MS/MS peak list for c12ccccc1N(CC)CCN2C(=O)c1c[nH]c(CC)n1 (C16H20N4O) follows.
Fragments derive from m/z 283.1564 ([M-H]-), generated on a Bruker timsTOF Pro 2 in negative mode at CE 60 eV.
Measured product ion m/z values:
117.0459 100
132.0696 52
94.0533 27
92.0507 24
131.0613 20
108.0353 8
95.0625 7
65.0133 6
123.0572 6
221.0806 6
